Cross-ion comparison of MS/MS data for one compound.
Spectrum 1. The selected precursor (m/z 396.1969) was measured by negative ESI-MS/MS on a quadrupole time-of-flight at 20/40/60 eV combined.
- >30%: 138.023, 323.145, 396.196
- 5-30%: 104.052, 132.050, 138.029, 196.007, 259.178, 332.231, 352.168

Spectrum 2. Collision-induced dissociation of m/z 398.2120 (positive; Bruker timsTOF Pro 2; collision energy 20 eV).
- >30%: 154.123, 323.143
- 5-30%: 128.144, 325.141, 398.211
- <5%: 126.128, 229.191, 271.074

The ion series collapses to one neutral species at 397.2042 from 396.1969 as [M-H]-; 397.2047 from 398.2120 as [M+H]+.
FORMULA: C19H31N3O4S
FRAGMENTS: from the [M-H]- precursor, 323.145 C16H23N2O3S-; 196.007 C8H6NO3S-; 138.023 C3H8NO3S-
SMILES: CCC1CCC(C)N(C(=O)NCc2ccccc2S(=O)(=O)N(C)CCO)C1
